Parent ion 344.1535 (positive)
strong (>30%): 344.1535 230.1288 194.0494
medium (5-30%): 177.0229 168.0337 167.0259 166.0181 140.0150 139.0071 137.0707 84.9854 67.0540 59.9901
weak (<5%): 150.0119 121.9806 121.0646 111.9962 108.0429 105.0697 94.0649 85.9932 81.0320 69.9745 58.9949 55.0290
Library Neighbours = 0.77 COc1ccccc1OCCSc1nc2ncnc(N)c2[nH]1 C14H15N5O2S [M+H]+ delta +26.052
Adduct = [M+H]+
Formula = C17H21N5OS
Fragments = 194.0494 C7H8N5S+; 177.0229 C7H5N4S+; 168.0337 C5H6N5S+; 167.0259 C5H5N5S+; 166.0181 C5H4N5S+
Rdbe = 10
Groups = thioether, benzene ring, imidazole, pyrimidine
Smiles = Cc1ccc(C(C)C)c(OCCSc2nc3ncnc(N)c3[nH]2)c1
Instrument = Orbitrap ID-X, MSn scans merged into one pseudo-MS2
Collision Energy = NCE 20/30/40/45/60 merged
